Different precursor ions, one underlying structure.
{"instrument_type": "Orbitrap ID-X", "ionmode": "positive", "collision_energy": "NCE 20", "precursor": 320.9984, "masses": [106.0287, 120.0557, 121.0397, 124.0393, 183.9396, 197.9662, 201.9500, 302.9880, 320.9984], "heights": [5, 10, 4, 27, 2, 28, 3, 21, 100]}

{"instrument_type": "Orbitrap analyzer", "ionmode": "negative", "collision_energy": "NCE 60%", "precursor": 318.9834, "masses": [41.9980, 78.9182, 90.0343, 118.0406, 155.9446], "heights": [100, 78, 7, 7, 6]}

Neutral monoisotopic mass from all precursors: 319.9911 from 320.9984 as [M+H]+, 319.9907 from 318.9834 as [M-H]-.
- What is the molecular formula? C12H9BrN4O2
- Annotated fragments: from the [M+H]+ precursor, 302.9880 C12H8BrN4O+, 197.9662 C6H5BrN3+, 121.0397 C6H5N2O+, 120.0557 C6H6N3+, 106.0287 C6H4NO+
- Proper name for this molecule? 5-bromo-N'-(3-pyridinylcarbonyl)nicotinohydrazide
- Structure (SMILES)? O=C(NNC(=O)c1cncc(Br)c1)c1cccnc1
